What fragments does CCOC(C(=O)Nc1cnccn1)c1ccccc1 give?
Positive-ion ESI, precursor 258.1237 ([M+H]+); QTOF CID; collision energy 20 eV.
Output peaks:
184.088; 100 = C11H10N3+ / 258.124; 13 = C14H16N3O2+ / 212.082; 13 = C12H10N3O+ / 135.081; 10 = C9H11O+ / 107.050; 5 = C7H7O+
